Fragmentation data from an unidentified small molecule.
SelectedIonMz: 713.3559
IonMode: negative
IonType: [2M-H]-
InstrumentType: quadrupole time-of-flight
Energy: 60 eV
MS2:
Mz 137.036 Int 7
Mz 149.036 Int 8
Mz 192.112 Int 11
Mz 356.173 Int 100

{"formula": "C18H23N5O3", "groups": "amide; methoxy; pyridine; pyrrolidine", "smiles": "COCc1n[nH]c(C2CN(C(=O)c3cccnc3OC)CC2C2CC2)n1", "name": "3-[(3R,4R)-3-cyclopropyl-4-[3-(methoxymethyl)-1H-1,2,4-triazol-5-yl]pyrrolidine-1-carbonyl]-2-methoxypyridine"}
